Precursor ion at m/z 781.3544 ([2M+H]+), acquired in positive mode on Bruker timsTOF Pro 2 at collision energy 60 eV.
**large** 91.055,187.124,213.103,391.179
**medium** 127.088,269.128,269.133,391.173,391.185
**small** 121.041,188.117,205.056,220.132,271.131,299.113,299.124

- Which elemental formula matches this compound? C19H26N4O3S
- Main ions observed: 213.103 C13H13N2O+, 187.124 C12H15N2+, 127.088 C6H11N2O+, 121.041 C6H5N2O+, 91.055 C7H7+
- Enter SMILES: CCc1c(C(=O)NCC2CCCN2S(C)(=O)=O)cnn1Cc1ccccc1
